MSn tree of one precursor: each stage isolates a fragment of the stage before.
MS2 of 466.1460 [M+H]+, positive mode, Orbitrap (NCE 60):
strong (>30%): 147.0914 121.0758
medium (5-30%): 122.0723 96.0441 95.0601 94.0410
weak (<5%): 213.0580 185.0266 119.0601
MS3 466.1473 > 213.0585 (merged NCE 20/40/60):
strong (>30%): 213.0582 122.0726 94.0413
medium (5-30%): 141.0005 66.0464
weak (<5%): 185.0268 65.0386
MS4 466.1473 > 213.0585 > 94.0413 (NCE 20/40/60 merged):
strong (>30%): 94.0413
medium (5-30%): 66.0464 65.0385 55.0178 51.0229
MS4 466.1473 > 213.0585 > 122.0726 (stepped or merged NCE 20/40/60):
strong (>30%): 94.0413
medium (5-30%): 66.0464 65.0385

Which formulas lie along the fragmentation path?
C21H28N3O5S2+ -(C11H15N3O2S)-> C10H13O3S+ -(C4H7O2S)-> C6H6O+
C21H28N3O5S2+ -(C11H15N3O2S)-> C10H13O3S+ -(C2H3O2S)-> C8H10O+
Q: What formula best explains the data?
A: C21H27N3O5S2
Q: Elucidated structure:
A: CCOc1ccc(S(=O)(=O)C2CS(=O)(=O)CC2N2CCN(c3ccccn3)CC2)cc1
